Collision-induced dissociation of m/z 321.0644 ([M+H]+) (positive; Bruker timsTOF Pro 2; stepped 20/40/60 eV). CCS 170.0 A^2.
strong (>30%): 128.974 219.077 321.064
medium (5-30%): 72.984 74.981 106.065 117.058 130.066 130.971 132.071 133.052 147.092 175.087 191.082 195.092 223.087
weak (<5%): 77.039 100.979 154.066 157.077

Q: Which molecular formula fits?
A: C15H13ClN2O4
Q: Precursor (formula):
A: C15H14ClN2O4+
Q: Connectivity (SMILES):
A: Cc1c(NC(=O)c2ccc(Cl)o2)cccc1N1CCOC1=O
